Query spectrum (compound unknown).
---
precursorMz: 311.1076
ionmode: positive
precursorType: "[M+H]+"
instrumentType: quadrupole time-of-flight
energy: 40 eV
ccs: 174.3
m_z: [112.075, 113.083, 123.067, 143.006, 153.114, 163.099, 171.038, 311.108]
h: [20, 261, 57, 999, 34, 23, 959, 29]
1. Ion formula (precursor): C14H17ClFN4O+
2. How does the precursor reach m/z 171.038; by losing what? C5H8N4O
3. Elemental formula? C14H16ClFN4O
4. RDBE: 8
5. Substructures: amide; benzene ring; aryl fluoride; aryl chloride
6. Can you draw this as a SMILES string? Cc1nc(NC(=O)C(C)(C)c2ccc(Cl)cc2F)nn1C
